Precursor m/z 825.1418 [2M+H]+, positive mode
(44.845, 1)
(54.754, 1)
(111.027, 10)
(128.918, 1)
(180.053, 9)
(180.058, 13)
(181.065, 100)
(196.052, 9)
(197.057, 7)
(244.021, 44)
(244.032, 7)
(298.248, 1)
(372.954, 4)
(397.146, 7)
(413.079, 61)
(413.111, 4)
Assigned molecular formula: C18H21ClN2O3S2. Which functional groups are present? amide; aniline nitrogen; sulfonamide; benzene ring; thiophene; aryl chloride. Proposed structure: CC(=O)NCCc1ccc(S(=O)(=O)N2CC(C)(C)c3c(Cl)cccc32)s1. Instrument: Bruker timsTOF Pro 2. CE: 40 eV. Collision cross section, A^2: 271.5.
